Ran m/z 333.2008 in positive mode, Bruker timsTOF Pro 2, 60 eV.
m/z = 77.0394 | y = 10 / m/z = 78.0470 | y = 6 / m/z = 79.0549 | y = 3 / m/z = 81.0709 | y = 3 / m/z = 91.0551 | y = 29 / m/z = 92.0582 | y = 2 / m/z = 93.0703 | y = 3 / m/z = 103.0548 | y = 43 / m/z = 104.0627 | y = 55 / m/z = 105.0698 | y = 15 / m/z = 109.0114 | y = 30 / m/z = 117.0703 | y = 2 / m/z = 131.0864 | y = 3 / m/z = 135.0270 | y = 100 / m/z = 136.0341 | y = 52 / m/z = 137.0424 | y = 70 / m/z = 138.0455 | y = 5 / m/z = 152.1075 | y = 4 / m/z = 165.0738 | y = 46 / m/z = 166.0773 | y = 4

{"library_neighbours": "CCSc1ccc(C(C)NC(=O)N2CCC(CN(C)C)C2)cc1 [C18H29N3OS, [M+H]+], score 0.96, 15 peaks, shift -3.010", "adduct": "[M+H]+", "formula": "C19H28N2OS", "precursor_ion": "C19H29N2OS+", "diagnostic_ions": "91.0551 = benzyl/tropylium, 77.0394 = phenyl", "smiles": "c1(C(C)NC(=O)CC2CC3CCC(C2)N3)ccc(SCC)cc1", "name": "2-{8-azabicyclo[3.2.1]octan-3-yl}-N-{1-[4-(ethylsulfanyl)phenyl]ethyl}acetamide"}
